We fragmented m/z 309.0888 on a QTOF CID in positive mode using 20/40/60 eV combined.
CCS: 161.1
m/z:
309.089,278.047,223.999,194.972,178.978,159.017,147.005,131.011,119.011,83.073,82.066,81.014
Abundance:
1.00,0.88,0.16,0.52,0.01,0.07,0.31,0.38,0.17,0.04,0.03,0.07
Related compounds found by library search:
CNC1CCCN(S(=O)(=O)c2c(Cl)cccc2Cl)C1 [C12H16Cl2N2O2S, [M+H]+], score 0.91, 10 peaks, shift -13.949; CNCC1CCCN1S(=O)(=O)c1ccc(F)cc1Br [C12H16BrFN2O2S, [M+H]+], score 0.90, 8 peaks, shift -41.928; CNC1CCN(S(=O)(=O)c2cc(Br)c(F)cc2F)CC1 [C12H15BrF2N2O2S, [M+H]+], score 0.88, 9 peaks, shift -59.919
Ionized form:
[M+H]+
Write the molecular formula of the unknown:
C12H15F3N2O2S
Which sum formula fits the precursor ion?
C12H16F3N2O2S+
Structure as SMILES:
c1c(F)c(F)cc(F)c1S(=O)(=O)N1CCC(NC)CC1
